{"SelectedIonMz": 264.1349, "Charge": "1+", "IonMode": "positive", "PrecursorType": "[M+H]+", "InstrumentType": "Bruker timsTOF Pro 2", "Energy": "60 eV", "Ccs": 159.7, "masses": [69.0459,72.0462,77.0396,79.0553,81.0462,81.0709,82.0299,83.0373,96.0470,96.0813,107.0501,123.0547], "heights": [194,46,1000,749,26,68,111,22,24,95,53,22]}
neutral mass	263.1270
precursor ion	C13H18N3O3+
fragments	79.0553 C6H7+; 77.0396 C6H5+; 69.0459 C3H5N2+
formula	C13H17N3O3
rdbe	7
groups	carboxylic acid; amide; pyrazole
smiles	c1ccnn1CCC(=O)NC1CC2CC2(C(=O)O)C1
